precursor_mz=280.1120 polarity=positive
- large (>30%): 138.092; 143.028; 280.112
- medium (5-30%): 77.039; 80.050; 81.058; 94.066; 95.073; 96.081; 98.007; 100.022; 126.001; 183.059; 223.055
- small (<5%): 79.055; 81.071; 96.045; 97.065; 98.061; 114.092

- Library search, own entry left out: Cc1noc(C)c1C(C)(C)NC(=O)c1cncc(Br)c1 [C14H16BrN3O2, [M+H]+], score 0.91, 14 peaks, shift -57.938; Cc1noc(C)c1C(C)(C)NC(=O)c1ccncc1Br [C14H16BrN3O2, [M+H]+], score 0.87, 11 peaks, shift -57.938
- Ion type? [M+H]+
- Theoretical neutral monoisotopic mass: 279.1041
- Anyone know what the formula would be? C13H17N3O2S
- Annotation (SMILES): CCC(NC(=O)c1cnc(C)s1)c1c(C)noc1C
- MS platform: Bruker timsTOF Pro 2
- Which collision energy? stepped 20/40/60 eV
- Collision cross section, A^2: 167.9
